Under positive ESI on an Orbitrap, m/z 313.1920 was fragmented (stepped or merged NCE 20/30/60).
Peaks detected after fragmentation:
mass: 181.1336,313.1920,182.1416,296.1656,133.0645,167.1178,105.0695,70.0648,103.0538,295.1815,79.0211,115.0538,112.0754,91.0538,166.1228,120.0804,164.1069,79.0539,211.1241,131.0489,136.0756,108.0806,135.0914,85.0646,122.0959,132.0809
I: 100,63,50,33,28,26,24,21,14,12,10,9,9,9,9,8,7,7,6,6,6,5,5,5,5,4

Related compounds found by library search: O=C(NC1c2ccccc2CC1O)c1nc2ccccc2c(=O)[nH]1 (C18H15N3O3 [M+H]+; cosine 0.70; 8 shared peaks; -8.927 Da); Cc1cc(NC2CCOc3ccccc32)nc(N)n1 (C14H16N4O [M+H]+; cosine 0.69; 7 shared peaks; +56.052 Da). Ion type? [M+H-H2O]+. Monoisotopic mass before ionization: 330.1943. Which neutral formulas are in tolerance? C16H27FN2O4 (-0.6 ppm), C17H31O4P (-2.1 ppm), C19H26N2O3 (+2.9 ppm); 14 CHNOPSFCl formulas within 5 ppm. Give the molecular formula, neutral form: C19H26N2O3. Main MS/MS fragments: 296.1656 C19H22NO2+, 182.1416 C10H18N2O+, 181.1336 C10H17N2O+, 167.1178 C9H15N2O+, 133.0645 C9H9O+. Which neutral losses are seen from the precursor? H3N (ammonia) to 296.1656. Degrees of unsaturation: 8. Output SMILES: CC1(C)C2OCCCC2C1(N)C(=O)NC1c2ccccc2CC1O.
